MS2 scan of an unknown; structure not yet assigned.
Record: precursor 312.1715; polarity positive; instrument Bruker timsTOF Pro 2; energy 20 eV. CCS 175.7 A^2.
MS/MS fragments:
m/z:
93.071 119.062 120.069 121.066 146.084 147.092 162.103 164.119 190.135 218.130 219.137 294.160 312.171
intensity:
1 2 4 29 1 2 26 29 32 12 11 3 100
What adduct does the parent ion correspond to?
[M+H]+
Determine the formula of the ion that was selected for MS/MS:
C18H22N3O2+
Interpreted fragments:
218.130 C12H16N3O+; 190.135 C11H16N3+; 164.119 C9H14N3+; 162.103 C9H12N3+; 121.066 C8H9O+; 120.069 C7H8N2+
Anyone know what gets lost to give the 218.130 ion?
C6H6O
What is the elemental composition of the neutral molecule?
C18H21N3O2
double_bond_equivalents:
10
Can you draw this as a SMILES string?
CC(Oc1ccccc1)C(=O)N1CCC(c2ccncn2)CC1
